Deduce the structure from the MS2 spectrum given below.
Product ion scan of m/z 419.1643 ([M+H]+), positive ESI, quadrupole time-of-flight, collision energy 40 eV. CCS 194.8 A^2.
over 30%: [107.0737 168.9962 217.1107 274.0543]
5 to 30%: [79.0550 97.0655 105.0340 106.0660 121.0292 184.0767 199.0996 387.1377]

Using [M+H]+, the arithmetic 419.1643 - 1.0073 gives 418.1570 Da for M.
A 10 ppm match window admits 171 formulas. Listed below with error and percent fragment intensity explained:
C19H20F2N6O3 +1.3 ppm, 100%
C22H22N6OS -1.3 ppm, 100%
C21H26N2O5S +1.9 ppm, 100%
Spectrum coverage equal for C21H26N2O5S and C19H20F2N6O3. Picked C21H26N2O5S, +1.9 ppm, RDBE 10.
Explaining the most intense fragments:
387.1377 C20H23N2O4S+, loss of methanol (CH4O)
274.0543 C14H12NO3S+, loss of C7H15NO2
217.1107 C13H15NO2+, loss of C8H12NO3S
168.9962 C7H5O3S+, loss of C14H22N2O2
107.0737 C7H9N+, loss of C14H18NO5S
Proposed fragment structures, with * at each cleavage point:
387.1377 *CC(NC(=O)c1cccc(S(=O)(=O)N(C)c2ccccc2)c1)C1CCCO1
274.0543 *C(=O)c1cccc(S(=O)(=O)N(C)c2ccccc2)c1
217.1107 *CC(NC(=O)c1cccc(*)c1)C1CCCO1
168.9962 *C(=O)c1cccc(S(*)(=O)=O)c1
Answer: N-[2-methoxy-1-(oxolan-2-yl)ethyl]-3-[methyl(phenyl)sulfamoyl]benzamide; C21H26N2O5S; COCC(NC(=O)c1cccc(S(=O)(=O)N(C)c2ccccc2)c1)C1CCCO1
